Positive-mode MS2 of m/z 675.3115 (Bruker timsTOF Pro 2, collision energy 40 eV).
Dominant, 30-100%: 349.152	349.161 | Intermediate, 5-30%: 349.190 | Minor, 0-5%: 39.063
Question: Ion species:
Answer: [2M+Na]+
Question: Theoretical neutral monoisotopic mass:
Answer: 326.1604
Question: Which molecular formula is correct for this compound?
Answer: C15H18N8O
Question: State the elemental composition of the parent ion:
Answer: C30H36N16NaO2+
